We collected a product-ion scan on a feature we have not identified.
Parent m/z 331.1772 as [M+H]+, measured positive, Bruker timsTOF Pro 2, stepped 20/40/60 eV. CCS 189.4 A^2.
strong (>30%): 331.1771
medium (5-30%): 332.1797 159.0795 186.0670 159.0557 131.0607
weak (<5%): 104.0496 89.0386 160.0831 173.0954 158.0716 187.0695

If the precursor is [M+H]+, then M = 331.1772 - 1.0073 = 330.1699 Da.
The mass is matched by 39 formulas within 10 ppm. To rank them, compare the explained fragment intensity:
C17H22N4O3 +2.2 ppm, 77%
C15H19FN8 -5.3 ppm, 74%
C17H22F4N2 -6.0 ppm, 74%
C22H22N2O -10.0 ppm, 55%
Fragment-based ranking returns C17H22N4O3; error = +2.2 ppm, RDBE = 9.
Taking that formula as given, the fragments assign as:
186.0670 C10H8N3O+, loss of C7H15NO2
104.0496 C7H6N+, loss of C10H17N3O3
89.0386 C7H5+, loss of C10H18N4O3
Bond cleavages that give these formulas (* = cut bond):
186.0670 *C(=O)c1ccc(-n2cncn2)c(C)c1
89.0386 *c1ccc(*)c(C)c1
Answer: C17H22N4O3, c1(C)cc(C(=O)N2CCOCC2CCOC)ccc1-n1cncn1
